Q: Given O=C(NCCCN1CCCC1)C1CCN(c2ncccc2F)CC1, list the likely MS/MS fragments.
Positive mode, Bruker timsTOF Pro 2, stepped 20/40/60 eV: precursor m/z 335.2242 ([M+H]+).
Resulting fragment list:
strong (>30%): 264.1515 [C14H19FN3O+] 335.2262 [C18H28FN4O+]
medium (5-30%): 108.0817 125.0519 [C6H6FN2+] 126.0924 [C7H12NO+] 151.0679 [C8H8FN2+] 152.1079 [C9H14NO+] 179.0988 [C10H12FN2+] 189.0832 [C11H10FN2+] 206.1092 [C11H13FN3+] 207.0942 [C11H12FN2O+]
weak (<5%): 93.0584 113.0519 [C5H6FN2+] 169.0770 177.0830 [C10H10FN2+] 205.1020
